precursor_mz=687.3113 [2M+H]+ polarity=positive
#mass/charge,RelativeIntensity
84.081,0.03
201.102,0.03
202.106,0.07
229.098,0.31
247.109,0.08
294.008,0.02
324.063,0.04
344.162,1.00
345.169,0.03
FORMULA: C18H21N3O4
PRECURSOR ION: C36H43N6O8+
FRAGMENTS: 344.162 C18H22N3O4+; 229.098 C13H13N2O2+
RDBE: 10
SMILES: O=C(O)C1CCCN1C(=O)C1CCN(c2nc3ccccc3o2)CC1
NAME: 1-[1-(1,3-benzoxazol-2-yl)piperidine-4-carbonyl]pyrrolidine-2-carboxylic acid
INSTRUMENT: Bruker timsTOF Pro 2
COLLISION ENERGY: 60 eV
CCS: 245.2
